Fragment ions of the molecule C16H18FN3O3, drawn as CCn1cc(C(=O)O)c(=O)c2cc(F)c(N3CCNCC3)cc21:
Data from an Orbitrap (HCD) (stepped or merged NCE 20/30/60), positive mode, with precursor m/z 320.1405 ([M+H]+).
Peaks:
Product m/z	Int.	label
44.0495	12	C2H6N+
70.0650	6	C4H8N+
176.0745	9	C10H9FN2+
185.0710	11	C11H9N2O+
187.0667	4	C11H8FN2+
191.0614	9	C10H8FN2O+
203.0617	26	C11H8FN2O+
204.0695	15	C11H9FN2O+
205.0773	62	C11H10FN2O+
218.0854	8	C12H11FN2O+
219.0933	17	C12H12FN2O+
231.0566	6	C12H8FN2O2+
233.1089	77	C13H14FN2O+
256.1448	24	C15H18N3O+
276.1512	100	C15H19FN3O+
320.1410	76	C16H19FN3O3+
